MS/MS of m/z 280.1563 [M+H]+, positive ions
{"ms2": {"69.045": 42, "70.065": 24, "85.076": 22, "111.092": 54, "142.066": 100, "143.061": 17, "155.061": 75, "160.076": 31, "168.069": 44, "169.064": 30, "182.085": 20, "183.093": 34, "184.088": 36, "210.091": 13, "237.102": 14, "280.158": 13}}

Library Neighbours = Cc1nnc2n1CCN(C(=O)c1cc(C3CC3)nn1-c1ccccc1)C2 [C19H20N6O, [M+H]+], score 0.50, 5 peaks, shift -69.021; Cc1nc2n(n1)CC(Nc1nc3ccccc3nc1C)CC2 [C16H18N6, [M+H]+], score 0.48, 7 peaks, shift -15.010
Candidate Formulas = C13H26FNS2 (-0.2 ppm), C16H17N5 (+2.2 ppm), C12H22FNO5 (+2.9 ppm), C8H21N7O2S (+4.6 ppm); 7 CHNOPSFCl formulas within 5 ppm
Formula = C16H17N5
Fragments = 237.102 C13H11N5+, 210.091 C12H10N4+, 70.065 C4H8N+
Name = 8-[4-methyl-5-(pyrrolidin-1-yl)-4H-1,2,4-triazol-3-yl]quinoline
Smiles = Cn1c(-c2cccc3cccnc23)nnc1N1CCCC1
Instrument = Orbitrap ID-X
Collision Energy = NCE 60
